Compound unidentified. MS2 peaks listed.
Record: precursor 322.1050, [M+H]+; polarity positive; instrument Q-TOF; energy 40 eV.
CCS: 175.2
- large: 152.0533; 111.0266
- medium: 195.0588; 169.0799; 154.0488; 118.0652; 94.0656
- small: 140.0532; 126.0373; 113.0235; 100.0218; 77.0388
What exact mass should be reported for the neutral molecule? 321.0970
Can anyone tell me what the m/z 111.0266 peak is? C6H7S+
The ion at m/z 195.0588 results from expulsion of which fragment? C6H9NS
Predicted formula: C15H19N3OS2
Unsaturation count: 8
Give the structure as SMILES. Cc1nc(C2CCCN2C(=O)NCc2cscc2C)cs1
